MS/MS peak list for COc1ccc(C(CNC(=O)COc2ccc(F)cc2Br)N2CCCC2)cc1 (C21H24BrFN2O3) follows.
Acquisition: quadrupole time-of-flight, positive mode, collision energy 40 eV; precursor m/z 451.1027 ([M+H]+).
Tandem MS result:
Ion m/z: 162.0921 147.0811 191.0948 150.0919 202.9506 135.0808 72.0810 121.0650 131.0734 160.0765 134.0731 380.0291 149.0844 96.0369 132.0574 152.0506 124.0324 174.9561
height: 100 93 66 64 37 24 23 23 22 16 12 11 11 10 7 6 5 5
annotation: - - - - [C7H5BrFO+] [C9H11O+] [C4H10N+] [C8H9O+] [C9H9N+] - [C9H10O+] [C17H16BrFNO3+] - [C6H5F+] [C9H8O+] [C8H7FNO+] [C7H5FO+] [C6H5BrF+]
